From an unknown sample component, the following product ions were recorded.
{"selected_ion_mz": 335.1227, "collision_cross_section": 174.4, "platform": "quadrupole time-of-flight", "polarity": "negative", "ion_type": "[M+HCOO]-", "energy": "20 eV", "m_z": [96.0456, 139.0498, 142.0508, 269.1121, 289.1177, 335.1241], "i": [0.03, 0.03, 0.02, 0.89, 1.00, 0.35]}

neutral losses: CH2O2 (formic acid from the adduct) to 289.1177
formula: C13H17F3N2O2
smiles: O=C(NCc1ccco1)NC1CCCC(C(F)(F)F)C1
